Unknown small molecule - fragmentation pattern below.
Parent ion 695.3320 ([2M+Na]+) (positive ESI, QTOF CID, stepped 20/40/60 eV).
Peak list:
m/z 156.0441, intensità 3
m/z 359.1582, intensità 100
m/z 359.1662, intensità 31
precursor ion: C36H40N12NaO2+
fragments: 359.1582 C18H20N6NaO+, 156.0441 C10H6NO+
formula: C18H20N6O
groups: methoxy, benzene ring, piperidine
smiles: COc1ccccc1-c1ccc(N2CCC(n3ccnn3)CC2)nn1
